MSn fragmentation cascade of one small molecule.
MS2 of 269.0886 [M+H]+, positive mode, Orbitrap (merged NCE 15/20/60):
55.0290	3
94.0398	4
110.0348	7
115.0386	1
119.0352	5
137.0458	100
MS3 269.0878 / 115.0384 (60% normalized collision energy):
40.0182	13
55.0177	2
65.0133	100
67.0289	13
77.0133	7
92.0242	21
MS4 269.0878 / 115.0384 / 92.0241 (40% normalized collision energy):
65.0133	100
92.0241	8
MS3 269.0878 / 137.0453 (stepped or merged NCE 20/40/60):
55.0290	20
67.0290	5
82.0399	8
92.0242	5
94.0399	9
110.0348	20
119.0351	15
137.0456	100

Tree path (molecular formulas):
C10H13N4O5+, minus C5H6N4O2 gives C5H7O3+
C10H13N4O5+, minus C5H8O4 gives C5H5N4O+
FORMULA	C10H12N4O5
CLASS	Purine nucleosides
NP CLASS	Carbohydrates / Nucleosides / Purine nucleos(t)ides
SMILES	O=c1nc[nH]c2c1ncn2C1OC(CO)C(O)C1O
NAME	inosine
